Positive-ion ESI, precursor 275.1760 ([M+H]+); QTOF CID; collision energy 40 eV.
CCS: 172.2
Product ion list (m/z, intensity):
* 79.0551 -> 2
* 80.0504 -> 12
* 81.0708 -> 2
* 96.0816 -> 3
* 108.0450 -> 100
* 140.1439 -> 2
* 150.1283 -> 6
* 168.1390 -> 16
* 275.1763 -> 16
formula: C16H22N2O2
smiles: CC1(C)CN(C(=O)c2cccnc2)CC2(CCCC2)O1
